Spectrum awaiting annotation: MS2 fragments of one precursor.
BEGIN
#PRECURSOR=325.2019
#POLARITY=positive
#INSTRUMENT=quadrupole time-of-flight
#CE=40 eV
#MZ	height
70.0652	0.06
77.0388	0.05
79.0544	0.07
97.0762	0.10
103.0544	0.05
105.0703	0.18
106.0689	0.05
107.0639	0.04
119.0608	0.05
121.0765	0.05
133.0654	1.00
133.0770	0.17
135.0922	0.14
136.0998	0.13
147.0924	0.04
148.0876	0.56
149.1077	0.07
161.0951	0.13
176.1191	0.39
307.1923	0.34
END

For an [M+H]+ ion, the uncharged species has mass 325.2019 - 1.0073 = 324.1946 Da.
Against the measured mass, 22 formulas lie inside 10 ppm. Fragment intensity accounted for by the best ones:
C19H24N4O -1.2 ppm, 98%
C16H25FN4O2 -4.7 ppm, 98%
C17H29N2O2P -6.3 ppm, 69%
C18H29ClN2O -6.8 ppm, 69%
Parsimony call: C19H24N4O (-1.2 ppm, RDBE 10) beats C16H25FN4O2, which covers the fragments equally but needs more heteroatom kinds.
Interpreting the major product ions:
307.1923 C19H23N4+, loss of water (H2O)
176.1191 C10H14N3+, loss of C9H11NO
148.0876 C8H10N3+, loss of C11H15NO
133.0654 C9H9O+, loss of C10H16N4
105.0703 C8H9+, loss of C11H16N4O
Our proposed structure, c1(NC(=O)c2ccc(CC)cc2)ccc(N2CCN(C)CC2)cn1, matches the formula C19H24N4O.
